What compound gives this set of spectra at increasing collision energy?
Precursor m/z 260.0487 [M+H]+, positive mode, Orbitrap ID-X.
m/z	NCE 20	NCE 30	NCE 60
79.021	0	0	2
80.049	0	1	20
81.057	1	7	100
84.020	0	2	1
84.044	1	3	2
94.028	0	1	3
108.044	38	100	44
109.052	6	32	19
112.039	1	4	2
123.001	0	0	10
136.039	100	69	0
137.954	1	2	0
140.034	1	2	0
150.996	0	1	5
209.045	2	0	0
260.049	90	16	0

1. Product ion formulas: 109.052 C6H7NO+, 108.044 C6H6NO+, 81.057 C5H7N+, 80.049 C5H6N+
2. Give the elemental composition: C12H9N3O2S
3. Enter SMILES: c1(-c2cccc(=O)n2C)nc(-c2ccsc2)no1
